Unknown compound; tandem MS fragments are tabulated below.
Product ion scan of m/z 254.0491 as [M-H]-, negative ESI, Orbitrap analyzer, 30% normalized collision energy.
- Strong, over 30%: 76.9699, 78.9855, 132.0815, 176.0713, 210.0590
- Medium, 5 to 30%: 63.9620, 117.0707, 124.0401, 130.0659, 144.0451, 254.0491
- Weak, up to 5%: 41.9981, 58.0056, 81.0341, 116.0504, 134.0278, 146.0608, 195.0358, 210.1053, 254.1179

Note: [M-H]- assumed; M = 254.0491 + 1.0073 = 255.0564 Da.
Exam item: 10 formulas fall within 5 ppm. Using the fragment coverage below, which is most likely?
C11H13NO4S -0.6 ppm, 100%
C9H7F2N5O2 -1.6 ppm, 26%
C6H14ClN5O2S +2.8 ppm, 45%
C10H11FN3O2P -3.6 ppm, 36%
A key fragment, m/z 132.0815, matches C9H10N- derived from C11H13NO4S and has no counterpart in C6H14ClN5O2S.
Selected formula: C11H13NO4S (error -0.6 ppm, RDBE 6).
Fragment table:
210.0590 C10H12NO2S-, loss of carbon dioxide (CO2)
176.0713 C10H10NO2-, loss of CH2O2S
144.0451 C9H6NO-, loss of C2H6O3S
132.0815 C9H10N-, loss of C2H2O4S
130.0659 C9H8N-, loss of C2H4O4S
117.0707 C9H9-, loss of C2H3NO4S
78.9855 CH3O2S-, loss of C10H9NO2
76.9699 CHO2S-, loss of C10H11NO2
63.9620 O2S-, loss of C11H12NO2
Fragments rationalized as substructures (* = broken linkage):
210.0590 *CC1CN(S(C)(=O)=O)c2ccccc21
176.0713 *N1CC(CC(=O)O)c2ccccc21
132.0815 *CC1CN(*)c2ccccc21
130.0659 *CC1CN(*)c2ccccc21
Record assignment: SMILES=CS(=O)(=O)N1CC(CC(=O)O)c2ccccc21; formula=C11H13NO4S
